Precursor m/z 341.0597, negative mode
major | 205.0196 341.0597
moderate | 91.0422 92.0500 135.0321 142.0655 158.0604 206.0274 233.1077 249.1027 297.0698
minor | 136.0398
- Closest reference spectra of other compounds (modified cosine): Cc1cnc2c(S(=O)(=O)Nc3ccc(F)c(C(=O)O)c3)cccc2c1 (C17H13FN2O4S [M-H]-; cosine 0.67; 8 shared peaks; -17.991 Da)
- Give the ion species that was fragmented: [M-H]-
- Elemental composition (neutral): C17H14N2O4S
- Interpreted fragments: 205.0196 C10H7NO2S-, 142.0655 C10H8N-, 92.0500 C6H6N-
- what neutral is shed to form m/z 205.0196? C7H6NO2
- Structure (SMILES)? Cc1cc(S(=O)(=O)Nc2cccc(C(=O)O)c2)c2ncccc2c1
- Can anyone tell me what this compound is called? 3-(6-methylquinoline-8-sulfonamido)benzoic acid
- Which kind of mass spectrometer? Orbitrap ID-X
- CE: NCE 20/30/60 merged
